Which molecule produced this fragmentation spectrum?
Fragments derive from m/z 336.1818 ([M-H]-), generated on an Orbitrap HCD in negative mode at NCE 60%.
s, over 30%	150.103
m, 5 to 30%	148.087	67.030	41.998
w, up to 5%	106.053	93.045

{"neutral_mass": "337.1903", "precursor_ion": "C19H22N5O-", "formula": "C19H23N5O", "smiles": "O=C(NCCc1c[nH]c2ccccc12)N1CCCCC1c1ncc[nH]1"}
